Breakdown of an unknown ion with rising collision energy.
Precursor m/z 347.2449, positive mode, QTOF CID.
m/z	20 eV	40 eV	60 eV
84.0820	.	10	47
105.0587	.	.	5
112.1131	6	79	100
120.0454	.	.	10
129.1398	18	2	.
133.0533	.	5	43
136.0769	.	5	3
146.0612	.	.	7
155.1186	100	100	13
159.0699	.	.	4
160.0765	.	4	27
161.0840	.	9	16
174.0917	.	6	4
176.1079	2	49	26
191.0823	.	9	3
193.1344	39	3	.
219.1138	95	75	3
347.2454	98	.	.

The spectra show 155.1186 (C8H15N2O+) as the strongest signal at low energy, with 112.1131 (C7H14N+) taking its place at high energy.
- Name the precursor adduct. [M+H]+
- Can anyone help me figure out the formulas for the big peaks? 219.1138 C12H15N2O2+; 193.1344 C11H17N2O+; 176.1079 C11H14NO+; 160.0765 C10H10NO+; 155.1186 C8H15N2O+; 129.1398 C7H17N2+; 112.1131 C7H14N+; 84.0820 C5H10N+
- Molecular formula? C19H30N4O2
- Translate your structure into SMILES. CCN1CCCC(NC(=O)NC2CCN(c3ccccc3OC)C2)C1
